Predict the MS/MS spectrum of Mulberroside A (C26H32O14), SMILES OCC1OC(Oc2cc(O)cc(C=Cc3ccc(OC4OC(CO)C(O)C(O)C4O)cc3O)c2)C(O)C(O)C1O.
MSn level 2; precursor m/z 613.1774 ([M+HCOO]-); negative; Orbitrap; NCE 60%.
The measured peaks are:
157.065 / 3.0, 159.044 / 6.2, 173.060 / 2.6, 175.075 / 14.2, 181.065 / 7.2, 185.024 / 3.6, 199.076 / 17.6, 201.055 / 9.9, 215.070 / 2.6, 225.055 / 20.7, 243.065 / 100.0
